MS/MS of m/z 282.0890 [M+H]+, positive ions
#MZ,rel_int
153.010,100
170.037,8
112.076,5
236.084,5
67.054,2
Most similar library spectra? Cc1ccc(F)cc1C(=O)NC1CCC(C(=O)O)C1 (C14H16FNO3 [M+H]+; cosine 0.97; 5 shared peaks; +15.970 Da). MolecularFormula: C14H16ClNO3. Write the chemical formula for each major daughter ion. 236.084 C13H15ClNO+, 170.037 C8H9ClNO+, 153.010 C8H6ClO+, 112.076 C6H10NO+. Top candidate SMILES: Cc1ccc(C(=O)NC2CCC(C(=O)O)C2)cc1Cl. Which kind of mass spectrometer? Orbitrap ID-X. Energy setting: NCE 30.
